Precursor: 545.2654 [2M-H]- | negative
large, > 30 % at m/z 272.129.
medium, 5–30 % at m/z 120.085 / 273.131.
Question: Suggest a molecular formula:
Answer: C16H19NO3
Question: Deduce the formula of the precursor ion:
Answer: C32H37N2O6-
Question: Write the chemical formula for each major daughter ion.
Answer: 272.129 C16H18NO3-
Question: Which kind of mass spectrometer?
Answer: Bruker timsTOF Pro 2
Question: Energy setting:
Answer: 40 eV
Question: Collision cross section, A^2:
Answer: 230.8
